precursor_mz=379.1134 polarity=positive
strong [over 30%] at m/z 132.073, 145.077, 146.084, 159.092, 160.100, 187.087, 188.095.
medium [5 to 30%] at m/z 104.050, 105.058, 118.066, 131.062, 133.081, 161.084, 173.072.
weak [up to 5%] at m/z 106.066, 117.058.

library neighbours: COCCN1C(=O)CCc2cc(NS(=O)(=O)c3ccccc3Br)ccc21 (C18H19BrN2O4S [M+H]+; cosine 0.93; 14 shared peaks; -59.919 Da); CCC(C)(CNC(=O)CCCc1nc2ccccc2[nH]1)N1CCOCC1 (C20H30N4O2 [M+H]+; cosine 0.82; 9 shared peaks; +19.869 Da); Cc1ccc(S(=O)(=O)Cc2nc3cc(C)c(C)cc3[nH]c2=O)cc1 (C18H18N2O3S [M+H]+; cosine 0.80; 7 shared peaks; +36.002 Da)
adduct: [M+H]+
neutral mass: 378.1050
candidate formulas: C12H19ClN6O6 (+1.8 ppm), C18H19FN2O4S (+3.1 ppm), C21H18N2O3S (+6.1 ppm), C10H18F4N6O3S (-9.5 ppm); 148 CHNOPSFCl formulas within 10 ppm
formula: C18H19FN2O4S
fragments: 188.095 C11H12N2O+, 160.100 C10H12N2+, 106.066 C7H8N+
rdbe: 10
smiles: COCCN1C(=O)CCc2cc(NS(=O)(=O)c3ccccc3F)ccc21
instrument: Bruker timsTOF Pro 2
collision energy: 60 eV
ccs: 189.0
